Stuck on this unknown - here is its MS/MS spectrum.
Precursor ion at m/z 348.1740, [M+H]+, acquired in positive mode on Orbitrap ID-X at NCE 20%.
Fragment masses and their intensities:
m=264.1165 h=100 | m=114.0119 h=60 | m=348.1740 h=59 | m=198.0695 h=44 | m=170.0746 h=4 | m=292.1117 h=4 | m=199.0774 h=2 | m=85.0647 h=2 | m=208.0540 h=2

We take [M+H]+, so the intact neutral weighs 348.1740 - 1.0073 = 347.1667 Da.
Accurate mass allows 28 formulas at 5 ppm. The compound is C18H25N3O2S (-0.1 ppm, 8 rings plus double bonds).
Given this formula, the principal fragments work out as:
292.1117 C14H18N3O2S+, loss of butene (C4H8)
264.1165 C13H18N3OS+, loss of C5H8O
198.0695 C8H12N3OS+, loss of C10H14O
170.0746 C7H12N3S+, loss of C11H14O2
114.0119 C3H4N3S+, loss of C15H22O2
Assign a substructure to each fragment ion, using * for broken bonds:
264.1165 *Nc1nnc(COc2ccc(C(C)(C)C)cc2)s1
198.0695 *Cc1nnc(NC(=O)CCCC)s1
114.0119 *Cc1nnc(N*)s1
Pretty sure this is CCCCC(=O)Nc1nnc(COc2ccc(C(C)(C)C)cc2)s1 - formula checks out as C18H25N3O2S.
